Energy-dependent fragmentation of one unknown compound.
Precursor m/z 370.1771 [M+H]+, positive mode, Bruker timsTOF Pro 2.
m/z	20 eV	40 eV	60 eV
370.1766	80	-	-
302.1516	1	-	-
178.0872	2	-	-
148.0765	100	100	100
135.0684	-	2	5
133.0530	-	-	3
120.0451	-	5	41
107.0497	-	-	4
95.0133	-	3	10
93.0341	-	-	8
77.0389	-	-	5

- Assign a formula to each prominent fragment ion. 148.0765 C9H10NO+; 120.0451 C7H6NO+
- Molecular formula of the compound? C20H23N3O4
- Putative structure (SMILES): N(C(=O)CN1CCOc2ccccc21)C1CCN(C(=O)c2ccco2)CC1
